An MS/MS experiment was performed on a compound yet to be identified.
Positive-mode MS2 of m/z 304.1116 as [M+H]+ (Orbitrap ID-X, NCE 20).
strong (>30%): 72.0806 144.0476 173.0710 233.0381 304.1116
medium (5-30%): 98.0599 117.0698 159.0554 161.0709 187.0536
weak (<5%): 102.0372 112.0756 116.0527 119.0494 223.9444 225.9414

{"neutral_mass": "303.1041", "precursor_ion": "C15H18N3O2S+", "fragments": "233.0381 C11H9N2O2S+; 161.0709 C9H9N2O+; 144.0476 C6H10NOS+; 98.0599 C5H8NO+; 72.0806 C4H10N+", "neutral_losses": "C4H9N (pyrrolidine) to 233.0381", "formula": "C15H17N3O2S", "rdbe": "9", "groups": "amide, thioether, benzene ring, pyrrolidine", "smiles": "Cc1cccc(-c2nnc(SCC(=O)N3CCCC3)o2)c1"}
